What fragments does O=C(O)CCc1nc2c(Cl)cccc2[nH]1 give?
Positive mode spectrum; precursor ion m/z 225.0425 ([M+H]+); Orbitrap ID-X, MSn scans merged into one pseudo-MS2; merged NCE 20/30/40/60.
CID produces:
207.0320: 100 = C10H8ClN2O+
165.0215: 70 = C8H6ClN2+
179.0371: 64 = C9H8ClN2+
225.0426: 31 = C10H10ClN2O2+
138.0105: 14
144.0682: 14 = C9H8N2+
98.9996: 13
143.0604: 10 = C9H7N2+
75.0229: 9
126.0105: 9
102.0338: 9 = C7H4N+
129.0447: 7 = C8H5N2+
130.0400: 6
118.0525: 6 = C7H6N2+
72.9839: 5
116.0495: 5 = C8H6N+
90.0338: 5
120.0444: 4
63.0229: 4
147.0553: 4
